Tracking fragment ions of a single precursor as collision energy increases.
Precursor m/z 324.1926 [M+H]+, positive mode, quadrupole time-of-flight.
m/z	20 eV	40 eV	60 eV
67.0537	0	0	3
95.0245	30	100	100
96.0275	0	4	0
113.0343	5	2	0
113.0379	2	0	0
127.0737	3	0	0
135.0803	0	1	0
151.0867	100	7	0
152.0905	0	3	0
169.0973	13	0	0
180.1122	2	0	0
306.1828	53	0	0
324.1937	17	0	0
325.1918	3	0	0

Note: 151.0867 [C8H11N2O+] is the top peak at low CE, replaced by 95.0245 [C4H3N2O+] once the energy is high.
FRAGMENTS	306.1828 C16H24N3O3+; 151.0867 C8H11N2O+; 95.0245 C4H3N2O+
FORMULA	C16H25N3O4
SMILES	C(=O)(NCC(C(=O)O)C1CCOCC1)c1cnn(C(C)(C)C)c1
